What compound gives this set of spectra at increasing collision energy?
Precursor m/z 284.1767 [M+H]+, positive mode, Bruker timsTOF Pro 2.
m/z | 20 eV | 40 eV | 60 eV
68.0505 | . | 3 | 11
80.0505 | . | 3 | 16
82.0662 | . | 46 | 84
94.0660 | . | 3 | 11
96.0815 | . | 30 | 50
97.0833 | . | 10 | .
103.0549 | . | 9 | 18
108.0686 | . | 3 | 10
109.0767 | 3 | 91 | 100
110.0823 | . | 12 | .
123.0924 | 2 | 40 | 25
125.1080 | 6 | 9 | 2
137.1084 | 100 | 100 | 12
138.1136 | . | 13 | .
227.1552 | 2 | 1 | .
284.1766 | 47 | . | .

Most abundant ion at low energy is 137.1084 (C8H13N2+); at high energy it is 109.0767 (C6H9N2+).
Question: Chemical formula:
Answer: C17H21N3O
Question: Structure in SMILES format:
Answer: CCn1nc(C)c(CNC(=O)C2Cc3ccccc32)c1C
